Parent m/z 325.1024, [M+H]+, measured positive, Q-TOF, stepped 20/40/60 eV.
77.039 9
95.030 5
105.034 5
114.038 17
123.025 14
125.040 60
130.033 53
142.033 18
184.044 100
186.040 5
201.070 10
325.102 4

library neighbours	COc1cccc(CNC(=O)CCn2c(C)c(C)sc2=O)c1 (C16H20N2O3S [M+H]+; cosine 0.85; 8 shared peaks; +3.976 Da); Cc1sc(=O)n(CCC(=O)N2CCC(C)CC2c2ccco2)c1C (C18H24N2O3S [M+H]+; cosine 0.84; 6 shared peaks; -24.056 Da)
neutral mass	324.0944
candidate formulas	C15H17FN2O3S (+2.3 ppm), C10H12N8O5 (+6.4 ppm), C17H18ClFO3 (+7.0 ppm), C8H17F4N4O3P (-7.1 ppm); 76 CHNOPSFCl formulas within 10 ppm
formula	C15H17FN2O3S
precursor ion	C15H18FN2O3S+
fragments	142.033 C6H8NOS+; 130.033 C5H8NOS+; 125.040 C7H6FO+; 123.025 C7H4FO+; 114.038 C5H8NS+; 105.034 C7H5O+; 95.030 C6H4F+; 77.039 C6H5+
smiles	Cc1sc(=O)n(CCC(=O)NCc2ccc(O)c(F)c2)c1C
